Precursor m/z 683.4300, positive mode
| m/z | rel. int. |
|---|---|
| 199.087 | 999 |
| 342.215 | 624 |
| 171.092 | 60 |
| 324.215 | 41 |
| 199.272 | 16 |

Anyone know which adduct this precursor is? [2M+H]+. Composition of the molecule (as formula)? C20H27N3O2. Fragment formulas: 199.087 C12H11N2O+, 171.092 C11H11N2+. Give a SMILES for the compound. Cc1cc(C)n(-c2ccc(C(=O)NCC3CC(C)OC(C)C3)cc2)n1. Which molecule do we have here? 4-(3,5-dimethyl-1H-pyrazol-1-yl)-N-[(2,6-dimethyloxan-4-yl)methyl]benzamide. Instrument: Bruker timsTOF Pro 2. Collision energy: 60 eV. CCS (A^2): 272.2.
